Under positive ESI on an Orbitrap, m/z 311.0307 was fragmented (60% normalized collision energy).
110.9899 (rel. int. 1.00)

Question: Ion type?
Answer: [M+H]+
Question: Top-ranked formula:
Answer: C16H10N2OS2
Question: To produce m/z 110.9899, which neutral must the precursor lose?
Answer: C11H8N2S
Question: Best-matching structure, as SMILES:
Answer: c1ccsc1C(=O)Nc1nc2c(ccc3ccccc32)s1
